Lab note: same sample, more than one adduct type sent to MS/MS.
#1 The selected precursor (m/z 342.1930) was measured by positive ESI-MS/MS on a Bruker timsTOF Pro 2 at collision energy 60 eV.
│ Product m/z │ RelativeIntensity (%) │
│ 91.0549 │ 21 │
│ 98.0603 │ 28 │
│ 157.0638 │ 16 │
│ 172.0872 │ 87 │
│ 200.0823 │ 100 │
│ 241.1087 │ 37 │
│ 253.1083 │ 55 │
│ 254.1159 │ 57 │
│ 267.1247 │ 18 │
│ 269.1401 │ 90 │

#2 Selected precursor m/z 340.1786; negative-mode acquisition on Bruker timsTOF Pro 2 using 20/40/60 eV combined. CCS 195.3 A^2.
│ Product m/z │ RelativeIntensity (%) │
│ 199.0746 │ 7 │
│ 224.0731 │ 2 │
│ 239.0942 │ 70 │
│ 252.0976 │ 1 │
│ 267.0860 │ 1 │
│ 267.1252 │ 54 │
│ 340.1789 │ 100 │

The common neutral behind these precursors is 341.1857 from 342.1930 as [M+H]+; 341.1859 from 340.1786 as [M-H]-.
Determine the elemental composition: C18H23N5O2. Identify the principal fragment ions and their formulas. from the [M+H]+ precursor, 269.1401 C15H17N4O+, 253.1083 C14H13N4O+, 241.1087 C13H13N4O+, 200.0823 C11H10N3O+, 172.0872 C10H10N3+. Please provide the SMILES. CCc1cc(=O)[nH]c(-c2ccc(N3CCCC3C(=O)N(C)C)nc2)n1. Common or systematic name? 1-[5-(4-ethyl-6-oxo-1,6-dihydropyrimidin-2-yl)pyridin-2-yl]-N,N-dimethylpyrrolidine-2-carboxamide.
